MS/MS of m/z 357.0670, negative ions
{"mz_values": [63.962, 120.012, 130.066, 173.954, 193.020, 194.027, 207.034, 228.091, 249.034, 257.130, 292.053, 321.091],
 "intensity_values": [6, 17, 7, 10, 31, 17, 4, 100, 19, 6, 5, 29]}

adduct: [M-H]-
formula: C15H19ClN2O4S
smiles: C(NC(=O)c1ccc(Cl)c(S(=O)(=O)NC2CC2)c1)C1CCCO1
name: 4-chloro-3-(cyclopropylsulfamoyl)-N-[(oxolan-2-yl)methyl]benzamide
instrument: Bruker timsTOF Pro 2
collision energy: 40 eV
ccs: 181.2
